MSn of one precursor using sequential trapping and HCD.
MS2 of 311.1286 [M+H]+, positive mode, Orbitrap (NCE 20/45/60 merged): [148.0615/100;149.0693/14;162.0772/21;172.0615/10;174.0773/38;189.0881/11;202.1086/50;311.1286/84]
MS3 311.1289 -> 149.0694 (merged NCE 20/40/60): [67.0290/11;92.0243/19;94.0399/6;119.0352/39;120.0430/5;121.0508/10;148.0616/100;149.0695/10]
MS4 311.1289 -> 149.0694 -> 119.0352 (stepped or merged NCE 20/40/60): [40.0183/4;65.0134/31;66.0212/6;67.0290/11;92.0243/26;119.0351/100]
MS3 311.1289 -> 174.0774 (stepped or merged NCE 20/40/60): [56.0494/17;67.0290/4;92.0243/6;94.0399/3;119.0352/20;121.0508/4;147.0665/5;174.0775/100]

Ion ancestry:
C12H19N6O2S+ -(C6H12NO2S)-> C6H7N5+ -(CH4N)-> C5H3N4+
C12H19N6O2S+ -(C4H11NO2S)-> C8H8N5+
Formula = C12H18N6O2S
Smiles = CCS(=O)(=O)NC1CCN(c2ncnc3nc[nH]c23)CC1
